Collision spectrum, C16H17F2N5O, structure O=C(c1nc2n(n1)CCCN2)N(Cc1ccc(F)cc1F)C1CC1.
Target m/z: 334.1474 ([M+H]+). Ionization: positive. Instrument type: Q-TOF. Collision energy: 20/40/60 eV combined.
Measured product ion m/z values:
<mz>101.0203 107.0297 123.0305 127.0360 151.0620 167.0670 251.1101 334.1483</mz>
<ab>5 4 4 100 29 3 2 43</ab>
<annotation>"" "C7H4F+" "C4H3N4O+" "C7H5F2+" "C6H7N4O+" "C10H9F2+" "C12H13F2N4+" "C16H18F2N5O+"</annotation>
Ion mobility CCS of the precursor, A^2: 176.3
